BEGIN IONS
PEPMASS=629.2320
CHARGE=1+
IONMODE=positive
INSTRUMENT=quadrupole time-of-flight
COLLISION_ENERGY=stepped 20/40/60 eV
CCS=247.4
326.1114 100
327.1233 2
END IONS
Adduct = [2M+Na]+
Neutral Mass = 303.1219
Formula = C15H17N3O4
